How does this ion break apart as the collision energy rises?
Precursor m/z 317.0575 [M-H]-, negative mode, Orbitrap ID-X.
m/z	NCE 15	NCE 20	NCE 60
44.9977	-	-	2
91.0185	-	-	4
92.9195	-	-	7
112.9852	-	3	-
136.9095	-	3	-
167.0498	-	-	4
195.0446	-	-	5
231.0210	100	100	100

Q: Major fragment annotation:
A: 231.0210 C13H8ClO2-
Q: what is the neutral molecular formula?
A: C17H15ClO4
Q: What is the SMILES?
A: CC(C)(Oc1ccc(C(=O)c2ccc(Cl)cc2)cc1)C(=O)O
Q: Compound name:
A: Fenofibric acid
